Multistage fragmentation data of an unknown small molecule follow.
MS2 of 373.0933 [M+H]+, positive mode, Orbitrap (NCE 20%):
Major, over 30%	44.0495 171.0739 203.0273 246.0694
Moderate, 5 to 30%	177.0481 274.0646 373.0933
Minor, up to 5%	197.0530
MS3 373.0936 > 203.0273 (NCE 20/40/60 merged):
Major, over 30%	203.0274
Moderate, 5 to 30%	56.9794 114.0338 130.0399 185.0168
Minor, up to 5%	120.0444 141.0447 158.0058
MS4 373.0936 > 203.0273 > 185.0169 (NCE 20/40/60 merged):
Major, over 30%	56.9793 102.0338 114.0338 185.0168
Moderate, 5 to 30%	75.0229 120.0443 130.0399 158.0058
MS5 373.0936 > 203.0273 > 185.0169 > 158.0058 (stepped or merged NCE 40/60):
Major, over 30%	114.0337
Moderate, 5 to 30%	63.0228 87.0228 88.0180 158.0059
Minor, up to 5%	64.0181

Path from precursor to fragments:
C15H16F3N4O2S+ -(C5H9F3N2O)-> C10H7N2OS+ -(H2O)-> C10H5N2S+ -(CHN)-> C9H4NS+
Question: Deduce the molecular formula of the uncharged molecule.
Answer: C15H15F3N4O2S
Question: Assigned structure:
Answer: CC(NC(=O)Nc1csnc1-c1ccccc1)C(=O)NCC(F)(F)F
Question: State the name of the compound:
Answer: 2-{[(3-phenyl-1,2-thiazol-4-yl)carbamoyl]amino}-N-(2,2,2-trifluoroethyl)propanamide
